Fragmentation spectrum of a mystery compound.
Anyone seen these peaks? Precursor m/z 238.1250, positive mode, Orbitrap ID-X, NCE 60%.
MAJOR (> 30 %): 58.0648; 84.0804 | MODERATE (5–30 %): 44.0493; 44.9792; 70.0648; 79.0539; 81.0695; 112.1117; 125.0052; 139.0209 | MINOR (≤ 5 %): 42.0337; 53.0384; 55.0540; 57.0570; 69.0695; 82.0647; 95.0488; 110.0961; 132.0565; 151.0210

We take [M+H]+, so the intact neutral weighs 238.1250 - 1.0073 = 237.1177 Da.
Considering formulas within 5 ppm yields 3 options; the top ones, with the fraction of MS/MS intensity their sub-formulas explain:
C10H17F2NO3 +0.3 ppm, 85%
C6H16FN7S +2.2 ppm, 85%
C13H19NOS -4.3 ppm, 100%
C10H17F2NO3 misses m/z 44.9792; C13H19NOS gets it as CHS+.
We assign C13H19NOS, which fits the MS/MS peaks best (-4.3 ppm; RDBE = 5).
Major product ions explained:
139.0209 C7H7OS+, loss of C6H13N
112.1117 C7H14N+, loss of C6H6OS
84.0804 C5H10N+, loss of C8H10OS
81.0695 C6H9+, loss of C7H11NOS
58.0648 C3H8N+, loss of C10H12OS
44.9792 CHS+, loss of C12H19NO
44.0493 C2H6N+, loss of C11H14OS
Cleaved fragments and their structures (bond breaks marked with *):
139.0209 *CSc1ccc(O)cc1
112.1117 *CCC1CCCN1C
84.0804 *C1CCCN1C
58.0648 *CCN(*)C
Class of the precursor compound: Aryl thioethers
So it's S(CCC1CCCN1C)c1ccc(O)cc1, which fits C13H19NOS.
This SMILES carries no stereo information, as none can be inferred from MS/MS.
